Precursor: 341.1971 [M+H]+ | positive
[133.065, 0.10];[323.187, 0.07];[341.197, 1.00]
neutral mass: 340.1899
formula: C19H24N4O2
precursor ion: C19H25N4O2+
fragments: 323.187 C19H23N4O+, 133.065 C9H9O+
neutral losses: H2O (water) to 323.187
smiles: Cc1ccc(C)c(C(=O)NCc2nc(C)cc(N3CCOCC3)n2)c1
instrument: Orbitrap ID-X
collision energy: 20% (normalized)
